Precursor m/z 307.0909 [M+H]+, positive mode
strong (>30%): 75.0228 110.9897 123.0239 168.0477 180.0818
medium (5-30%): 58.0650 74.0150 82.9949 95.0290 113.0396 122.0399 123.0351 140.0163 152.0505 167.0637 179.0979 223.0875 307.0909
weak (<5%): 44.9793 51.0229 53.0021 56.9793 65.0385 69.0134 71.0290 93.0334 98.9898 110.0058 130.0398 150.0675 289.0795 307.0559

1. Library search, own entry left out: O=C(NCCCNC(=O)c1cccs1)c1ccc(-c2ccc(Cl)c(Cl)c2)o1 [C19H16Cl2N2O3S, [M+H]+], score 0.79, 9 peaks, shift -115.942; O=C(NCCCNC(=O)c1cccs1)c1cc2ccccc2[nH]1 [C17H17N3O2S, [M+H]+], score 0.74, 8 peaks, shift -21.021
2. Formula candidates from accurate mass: C15H15FN2O2S (-0.7 ppm), C7H19FN4O4S2 (+1.5 ppm), C8H19ClN2O8 (+2.1 ppm), C8H15FN8S2 (-2.9 ppm); 30 CHNOPSFCl formulas within 5 ppm
3. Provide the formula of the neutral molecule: C15H15FN2O2S
4. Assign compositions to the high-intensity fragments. 180.0818 C10H11FNO+, 123.0239 C7H4FO+, 110.9897 C5H3OS+
5. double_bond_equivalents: 9
6. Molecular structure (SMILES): c1csc(C(=O)NCCCNC(=O)c2ccccc2F)c1
7. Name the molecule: N-(3-{[(2-fluorophenyl)carbonyl]amino}propyl)thiophene-2-carboxamide
8. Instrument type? Orbitrap ID-X, MSn scans merged into one pseudo-MS2
9. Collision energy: NCE 20/30/40/60 merged
